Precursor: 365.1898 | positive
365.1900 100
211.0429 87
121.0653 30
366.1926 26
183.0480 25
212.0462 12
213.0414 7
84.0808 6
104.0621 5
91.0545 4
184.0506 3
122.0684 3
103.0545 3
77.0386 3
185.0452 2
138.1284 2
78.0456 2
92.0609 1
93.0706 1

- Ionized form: [M+H]+
- Chemical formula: C19H28N2O3S
- SMILES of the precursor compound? Cc1cc(S(C)(=O)=O)cc(C(=O)N2CCCCC2C2CCNC2)c1C
- Which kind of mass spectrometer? Bruker timsTOF Pro 2
- Energy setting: 20/40/60 eV combined
- CCS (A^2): 194.2
